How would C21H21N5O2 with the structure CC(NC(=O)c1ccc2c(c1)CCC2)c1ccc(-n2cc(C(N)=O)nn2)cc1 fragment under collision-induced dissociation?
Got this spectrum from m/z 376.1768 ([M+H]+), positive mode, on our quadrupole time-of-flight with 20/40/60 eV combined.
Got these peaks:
77.039 6
91.054 13
103.054 15
115.055 5
118.065 7
119.086 10
120.081 100
128.050 13
144.081 16
145.065 8
146.061 18
162.092 28
170.061 7
187.087 40
215.093 19
376.177 10
